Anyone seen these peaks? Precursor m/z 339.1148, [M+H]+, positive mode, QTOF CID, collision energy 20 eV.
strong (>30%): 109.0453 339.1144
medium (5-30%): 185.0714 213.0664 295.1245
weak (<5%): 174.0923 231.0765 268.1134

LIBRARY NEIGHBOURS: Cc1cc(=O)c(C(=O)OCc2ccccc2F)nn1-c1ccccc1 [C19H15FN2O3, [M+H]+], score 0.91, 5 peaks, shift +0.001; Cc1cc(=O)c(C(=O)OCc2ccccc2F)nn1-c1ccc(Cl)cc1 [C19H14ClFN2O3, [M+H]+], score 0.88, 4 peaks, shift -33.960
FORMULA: C19H15FN2O3
FRAGMENTS: 213.0664 C12H9N2O2+, 185.0714 C11H9N2O+, 109.0453 C7H6F+
DIAGNOSTIC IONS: 109.0453 = fluorobenzyl
SMILES: c1ccc(-n2nc(C(=O)OCc3cccc(F)c3)c(=O)cc2C)cc1
